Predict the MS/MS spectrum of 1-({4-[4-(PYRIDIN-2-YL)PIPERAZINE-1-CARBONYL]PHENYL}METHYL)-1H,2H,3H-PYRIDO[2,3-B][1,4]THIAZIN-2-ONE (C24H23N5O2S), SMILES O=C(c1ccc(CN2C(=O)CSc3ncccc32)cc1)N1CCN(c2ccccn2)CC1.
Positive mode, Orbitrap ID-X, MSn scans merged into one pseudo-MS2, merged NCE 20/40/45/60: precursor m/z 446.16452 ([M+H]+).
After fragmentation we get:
**dominant, > 30 %** 90.04628 [C7H6+], 118.04118 [C8H6O+], 283.05373 [C15H11N2O2S+], 446.16403 [C24H24N5O2S+]
**intermediate, 5–30 %** 63.02284 [C5H3+], 89.03847 [C7H5+], 226.05596 [C13H10N2S+], 227.06375 [C13H11N2S+], 255.05857 [C14H11N2OS+]
**minor, ≤ 5 %** 66.04631, 91.05410 [C7H7+], 162.10246 [C9H12N3+], 193.07595 [C13H9N2+], 194.08375 [C13H10N2+], 213.04811 [C12H9N2S+]
